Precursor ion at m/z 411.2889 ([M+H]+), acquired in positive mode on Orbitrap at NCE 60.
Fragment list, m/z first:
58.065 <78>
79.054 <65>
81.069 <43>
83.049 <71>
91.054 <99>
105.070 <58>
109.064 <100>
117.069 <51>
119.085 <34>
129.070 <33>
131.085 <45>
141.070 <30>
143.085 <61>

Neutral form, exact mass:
410.2821
Precursor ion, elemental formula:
C27H39O3+
Which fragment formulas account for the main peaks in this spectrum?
143.085 C11H11+; 109.064 C7H9O+; 91.054 C7H7+; 83.049 C5H7O+; 79.054 C6H7+
The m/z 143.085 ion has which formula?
C11H11+
Loss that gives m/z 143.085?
C16H28O3
State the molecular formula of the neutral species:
C27H38O3
How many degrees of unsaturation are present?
9
Is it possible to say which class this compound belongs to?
Steroid esters
Substructures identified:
ester; ketone; alkyne; steroid-type tetracycle
Compound:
norethisteroneenanthate
SMILES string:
C#CC1(OC(=O)CCCCCC)CCC2C3CCC4=CC(=O)CCC4C3CCC21C
